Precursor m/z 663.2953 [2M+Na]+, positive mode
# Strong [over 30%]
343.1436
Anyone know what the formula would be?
C17H21FN2O3
Assign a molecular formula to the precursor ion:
C34H42F2N4NaO6+
Calculate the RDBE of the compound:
8
Instrument:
Bruker timsTOF Pro 2
Collision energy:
40 eV
Collision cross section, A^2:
245.7
